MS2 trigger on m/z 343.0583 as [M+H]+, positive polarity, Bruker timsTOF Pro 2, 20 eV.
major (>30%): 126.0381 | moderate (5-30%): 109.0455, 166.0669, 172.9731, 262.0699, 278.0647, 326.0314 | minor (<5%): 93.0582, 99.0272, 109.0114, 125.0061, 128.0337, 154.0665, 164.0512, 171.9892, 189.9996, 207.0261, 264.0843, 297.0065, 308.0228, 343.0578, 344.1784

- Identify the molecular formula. C14H15FN2O3S2
- Putative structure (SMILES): NS(=O)(=O)c1ccc(CCNC(=O)Cc2cccc(F)c2)s1
